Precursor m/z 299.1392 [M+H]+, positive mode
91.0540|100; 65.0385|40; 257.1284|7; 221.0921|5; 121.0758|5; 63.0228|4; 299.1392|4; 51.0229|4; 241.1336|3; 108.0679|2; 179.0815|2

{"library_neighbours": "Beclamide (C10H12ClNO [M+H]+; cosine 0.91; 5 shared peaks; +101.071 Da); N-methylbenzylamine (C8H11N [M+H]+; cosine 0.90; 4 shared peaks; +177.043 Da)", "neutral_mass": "298.1317", "formula": "C17H18N2O3", "fragments": "257.1284 C15H17N2O2+, 241.1336 C15H17N2O+, 221.0921 C11H13N2O3+, 121.0758 C7H9N2+, 91.0540 C7H7+", "smiles": "CC(=O)Nc1ccc(NC(=O)COCc2ccccc2)cc1", "instrument": "Orbitrap ID-X, MSn scans merged into one pseudo-MS2", "collision_energy": "merged NCE 20/30/40/60"}
